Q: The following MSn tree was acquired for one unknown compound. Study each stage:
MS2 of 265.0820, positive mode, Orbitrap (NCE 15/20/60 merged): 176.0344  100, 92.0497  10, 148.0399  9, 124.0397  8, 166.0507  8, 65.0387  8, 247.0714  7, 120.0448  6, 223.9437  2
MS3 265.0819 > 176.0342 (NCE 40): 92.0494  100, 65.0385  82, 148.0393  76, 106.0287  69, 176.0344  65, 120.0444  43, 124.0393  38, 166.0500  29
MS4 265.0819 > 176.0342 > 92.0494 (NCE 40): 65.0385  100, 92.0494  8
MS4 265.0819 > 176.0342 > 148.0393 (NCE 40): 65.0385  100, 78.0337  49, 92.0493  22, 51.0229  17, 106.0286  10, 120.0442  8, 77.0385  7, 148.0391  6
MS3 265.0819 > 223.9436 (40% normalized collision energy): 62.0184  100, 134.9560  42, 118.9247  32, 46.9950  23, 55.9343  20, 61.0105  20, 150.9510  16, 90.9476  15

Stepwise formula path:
C12H13N2O5+ -(C3H7NO2)-> C9H6NO3+ -(C3O3)-> C6H6N+
C12H13N2O5+ -(C3H7NO2)-> C9H6NO3+ -(CO)-> C8H6NO2+
{"adduct": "[M+H]+", "formula": "C12H12N2O5", "smiles": "O=C(O)CCNC(=O)c1ccc2c(c1)OCC(=O)N2"}
